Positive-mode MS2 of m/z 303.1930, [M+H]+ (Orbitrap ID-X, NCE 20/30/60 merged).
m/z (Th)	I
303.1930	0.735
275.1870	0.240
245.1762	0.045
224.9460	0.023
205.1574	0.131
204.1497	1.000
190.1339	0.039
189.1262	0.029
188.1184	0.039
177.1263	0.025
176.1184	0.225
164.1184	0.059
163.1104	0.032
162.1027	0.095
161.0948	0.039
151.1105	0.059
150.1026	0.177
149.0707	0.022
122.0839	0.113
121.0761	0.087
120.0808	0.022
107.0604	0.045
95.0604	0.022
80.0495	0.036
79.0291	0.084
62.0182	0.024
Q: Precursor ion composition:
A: C15H23N6O+
Q: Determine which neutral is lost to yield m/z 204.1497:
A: C3H5N3O
Q: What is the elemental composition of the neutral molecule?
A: C15H22N6O
Q: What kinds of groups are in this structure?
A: alcohol; piperidine; pyrimidine
Q: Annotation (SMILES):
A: CC(C)c1nccc(N2CCCC(n3cc(CO)nn3)C2)n1
